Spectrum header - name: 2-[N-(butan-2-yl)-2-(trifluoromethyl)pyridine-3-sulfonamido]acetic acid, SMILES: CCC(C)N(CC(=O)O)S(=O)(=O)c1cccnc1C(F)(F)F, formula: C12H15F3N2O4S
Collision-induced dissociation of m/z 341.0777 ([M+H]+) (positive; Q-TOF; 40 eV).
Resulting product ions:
219.0036:100; 197.0019:84; 147.0298:48; 128.0314:47; 239.0099:45; 187.9816:35; 78.0339:24; 105.0455:22; 96.0250:20; 186.9976:16; 285.0147:16; 159.9869:12; 130.0876:11; 136.0420:9; 211.9992:9; 84.0810:8
CCS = 163.2
